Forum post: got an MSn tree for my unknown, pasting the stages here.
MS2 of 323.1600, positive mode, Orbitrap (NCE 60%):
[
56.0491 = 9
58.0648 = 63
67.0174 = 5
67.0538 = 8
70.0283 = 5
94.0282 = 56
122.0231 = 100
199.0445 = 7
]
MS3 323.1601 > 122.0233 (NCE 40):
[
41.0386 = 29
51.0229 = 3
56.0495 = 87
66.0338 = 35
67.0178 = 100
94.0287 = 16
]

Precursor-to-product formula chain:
C16H23N2O5+ -(C10H19NO3)-> C6H4NO2+
Which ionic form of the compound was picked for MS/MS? [M+H]+
Which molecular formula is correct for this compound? C16H22N2O5
What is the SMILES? COC(=O)CCCNC(=O)c1ccnc(OC2CCOCC2)c1
